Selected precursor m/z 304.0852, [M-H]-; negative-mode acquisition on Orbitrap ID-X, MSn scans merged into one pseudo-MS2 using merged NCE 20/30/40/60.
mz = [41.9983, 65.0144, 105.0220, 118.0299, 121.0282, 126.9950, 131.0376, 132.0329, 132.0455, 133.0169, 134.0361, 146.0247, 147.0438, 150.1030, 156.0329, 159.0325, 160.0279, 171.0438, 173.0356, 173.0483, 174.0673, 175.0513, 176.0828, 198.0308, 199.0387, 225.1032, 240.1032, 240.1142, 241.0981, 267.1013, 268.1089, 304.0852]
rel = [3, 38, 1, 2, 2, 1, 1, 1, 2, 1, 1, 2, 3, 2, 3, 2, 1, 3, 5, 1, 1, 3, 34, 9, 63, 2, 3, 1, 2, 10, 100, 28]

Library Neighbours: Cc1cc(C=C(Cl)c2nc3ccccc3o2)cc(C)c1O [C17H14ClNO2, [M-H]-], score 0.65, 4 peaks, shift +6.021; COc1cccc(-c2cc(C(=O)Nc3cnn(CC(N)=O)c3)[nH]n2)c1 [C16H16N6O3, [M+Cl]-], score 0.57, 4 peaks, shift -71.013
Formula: C15H16ClN3O2
Neutral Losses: ClH (hydrogen chloride) to 268.1089
Smiles: C1CCC(c2cc(NC(=O)c3cc(O)ccc3Cl)n[nH]2)C1
